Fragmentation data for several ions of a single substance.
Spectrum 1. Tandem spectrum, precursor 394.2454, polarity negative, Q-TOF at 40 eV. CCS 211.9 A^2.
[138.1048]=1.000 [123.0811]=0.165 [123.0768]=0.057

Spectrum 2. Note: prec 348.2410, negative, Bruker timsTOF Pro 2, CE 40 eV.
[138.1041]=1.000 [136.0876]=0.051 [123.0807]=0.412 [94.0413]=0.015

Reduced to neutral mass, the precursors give 349.2472 from 394.2454 as [M+HCOO]-, 349.2483 from 348.2410 as [M-H]-.
Question: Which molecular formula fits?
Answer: C18H31N5O2
Question: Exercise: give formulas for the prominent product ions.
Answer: from the [M+HCOO]- precursor, 138.1048 C7H12N3-, 123.0811 C8H11O-
Question: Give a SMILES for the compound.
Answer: CCCc1cc(NC(=O)NC2CCN(CC3CCOC3)CC2)n(C)n1
Question: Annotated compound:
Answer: 3-(1-methyl-3-propyl-1H-pyrazol-5-yl)-1-{1-[(oxolan-3-yl)methyl]piperidin-4-yl}urea
